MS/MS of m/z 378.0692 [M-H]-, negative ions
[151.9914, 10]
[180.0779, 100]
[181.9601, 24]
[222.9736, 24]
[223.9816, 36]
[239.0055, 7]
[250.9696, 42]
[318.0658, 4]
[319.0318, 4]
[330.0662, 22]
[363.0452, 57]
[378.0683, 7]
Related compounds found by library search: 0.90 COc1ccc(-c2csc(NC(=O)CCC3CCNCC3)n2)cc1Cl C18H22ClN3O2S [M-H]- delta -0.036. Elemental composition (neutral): C17H18ClN3O3S. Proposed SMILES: CCN1CC(C(=O)Nc2nc(-c3ccc(OC)c(Cl)c3)cs2)CC1=O. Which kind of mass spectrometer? Bruker timsTOF Pro 2. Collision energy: 40 eV. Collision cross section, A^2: 199.0.
